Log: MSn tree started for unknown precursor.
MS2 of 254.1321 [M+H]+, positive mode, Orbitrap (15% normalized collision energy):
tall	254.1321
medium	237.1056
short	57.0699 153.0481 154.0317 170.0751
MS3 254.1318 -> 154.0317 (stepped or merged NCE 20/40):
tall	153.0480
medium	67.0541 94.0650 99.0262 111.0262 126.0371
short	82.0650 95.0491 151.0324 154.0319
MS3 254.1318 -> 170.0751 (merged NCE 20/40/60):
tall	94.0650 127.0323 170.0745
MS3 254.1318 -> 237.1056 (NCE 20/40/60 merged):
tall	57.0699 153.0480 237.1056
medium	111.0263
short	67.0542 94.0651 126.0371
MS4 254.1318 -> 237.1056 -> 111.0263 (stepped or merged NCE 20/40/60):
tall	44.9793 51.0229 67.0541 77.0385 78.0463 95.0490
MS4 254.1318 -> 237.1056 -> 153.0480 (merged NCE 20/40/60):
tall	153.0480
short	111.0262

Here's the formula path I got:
C12H20N3OS+ -(C5H8O)-> C7H12N3S+
C12H20N3OS+ -(H3N)-> C12H17N2OS+ -(C5H8O)-> C7H9N2S+
{"formula": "C12H19N3OS", "smiles": "CC(C)(C)C(=O)Nc1nc2c(s1)CC(N)CC2", "name": "N-[(6S)-6-amino-4,5,6,7-tetrahydro-1,3-benzothiazol-2-yl]-2,2-dimethylpropanamide"}
